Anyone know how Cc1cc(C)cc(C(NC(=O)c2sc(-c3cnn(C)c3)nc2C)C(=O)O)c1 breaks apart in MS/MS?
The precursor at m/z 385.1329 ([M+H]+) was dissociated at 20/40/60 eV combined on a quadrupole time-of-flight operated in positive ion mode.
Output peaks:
>30% at m/z 385.1340 [C19H21N4O3S+] 125.0174 [C5H5N2S+].
5-30% at m/z 206.0392 [C9H8N3OS+] 339.1283 [C18H19N4OS+] 223.0656 [C9H11N4OS+] 180.0597 [C8H10N3S+] 134.0971 [C9H12N+] 108.0562.
Ion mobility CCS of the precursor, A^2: 203.8
